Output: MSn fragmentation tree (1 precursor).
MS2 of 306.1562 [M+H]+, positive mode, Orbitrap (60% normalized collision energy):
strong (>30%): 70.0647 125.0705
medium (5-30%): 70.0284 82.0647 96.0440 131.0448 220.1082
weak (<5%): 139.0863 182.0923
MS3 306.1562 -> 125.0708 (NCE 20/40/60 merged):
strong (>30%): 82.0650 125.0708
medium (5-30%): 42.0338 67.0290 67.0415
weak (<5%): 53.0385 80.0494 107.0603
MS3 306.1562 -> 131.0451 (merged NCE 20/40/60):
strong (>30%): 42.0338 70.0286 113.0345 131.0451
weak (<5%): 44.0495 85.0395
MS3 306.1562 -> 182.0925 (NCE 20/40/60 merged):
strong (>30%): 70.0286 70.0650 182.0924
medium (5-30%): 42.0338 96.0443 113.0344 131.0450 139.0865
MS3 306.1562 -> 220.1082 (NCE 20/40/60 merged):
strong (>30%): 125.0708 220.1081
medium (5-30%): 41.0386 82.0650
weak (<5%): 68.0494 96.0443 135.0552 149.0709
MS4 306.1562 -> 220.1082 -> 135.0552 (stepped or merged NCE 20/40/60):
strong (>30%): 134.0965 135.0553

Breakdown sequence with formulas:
C14H20N5O3+ -(C8H11N3O2)-> C6H9N2O+
C14H20N5O3+ -(C6H8N2O)-> C8H12N3O2+
C14H20N5O3+ -(C3H6N2O)-> C11H14N3O2+ -(C4H7NO)-> C7H7N2O+
1. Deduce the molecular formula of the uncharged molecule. C14H19N5O3
2. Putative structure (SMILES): Cc1cc(C)nc(OC2CCN(C(=O)N3CCNC3=O)C2)n1
